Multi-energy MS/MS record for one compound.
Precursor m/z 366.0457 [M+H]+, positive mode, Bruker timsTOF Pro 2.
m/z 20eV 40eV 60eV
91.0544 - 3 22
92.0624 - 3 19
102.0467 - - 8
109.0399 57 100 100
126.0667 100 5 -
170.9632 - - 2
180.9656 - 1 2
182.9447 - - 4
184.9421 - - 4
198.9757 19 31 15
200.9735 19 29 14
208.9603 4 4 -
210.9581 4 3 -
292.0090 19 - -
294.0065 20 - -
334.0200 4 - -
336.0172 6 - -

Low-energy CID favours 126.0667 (C5H8N3O+), whereas high-energy CID favours 109.0399 (C5H5N2O+).
{"fragments": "292.0090 C12H11BrN3O+; 198.9757 C8H8BrO+; 126.0667 C5H8N3O+; 109.0399 C5H5N2O+; 91.0544 C7H7+", "formula": "C15H16BrN3O3", "smiles": "C(=O)(CC(NC(=O)c1cc(C)n[nH]1)c1cccc(Br)c1)OC"}
